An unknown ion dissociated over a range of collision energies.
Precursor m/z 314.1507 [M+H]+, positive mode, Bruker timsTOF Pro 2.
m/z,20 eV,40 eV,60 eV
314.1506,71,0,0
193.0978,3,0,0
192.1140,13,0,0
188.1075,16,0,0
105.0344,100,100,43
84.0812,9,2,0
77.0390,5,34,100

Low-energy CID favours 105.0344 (C7H5O+), whereas high-energy CID favours 77.0390 (C6H5+).
Q: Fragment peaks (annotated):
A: 192.1140 C10H14N3O+, 188.1075 C12H14NO+, 105.0344 C7H5O+, 77.0390 C6H5+
Q: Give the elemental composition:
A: C17H19N3O3
Q: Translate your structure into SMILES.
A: Cc1cc(C(=O)NC2CCCN(C(=O)c3ccccc3)C2)no1
